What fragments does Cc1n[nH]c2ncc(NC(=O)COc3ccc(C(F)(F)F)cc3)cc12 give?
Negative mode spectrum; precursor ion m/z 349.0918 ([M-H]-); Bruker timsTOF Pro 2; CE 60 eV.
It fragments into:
S (over 30%): 121.0094 161.0224. M (5 to 30%): 141.0156 249.0524. W (up to 5%): 73.0092 248.0439 271.0796 276.0630.
Ion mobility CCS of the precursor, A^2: 181.8
